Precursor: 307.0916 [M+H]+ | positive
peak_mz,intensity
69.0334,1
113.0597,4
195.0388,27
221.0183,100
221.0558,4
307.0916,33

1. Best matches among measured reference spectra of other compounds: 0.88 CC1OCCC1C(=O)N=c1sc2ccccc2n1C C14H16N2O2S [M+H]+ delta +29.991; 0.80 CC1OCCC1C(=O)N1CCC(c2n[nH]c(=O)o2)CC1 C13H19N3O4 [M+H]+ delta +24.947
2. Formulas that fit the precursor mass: C11H18ClF3O4 (-0.8 ppm), C15H15FN2O2S (+1.6 ppm), C12H16F2N2O3S (-2.1 ppm); 27 CHNOPSFCl formulas within 5 ppm
3. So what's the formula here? C15H15FN2O2S
4. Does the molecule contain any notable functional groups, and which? amide, benzene ring, thiazole, aryl fluoride
5. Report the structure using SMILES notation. c1cc(-c2cnc(NC(=O)C3CCOC3C)s2)ccc1F
6. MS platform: Orbitrap ID-X
7. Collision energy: 20% (normalized)
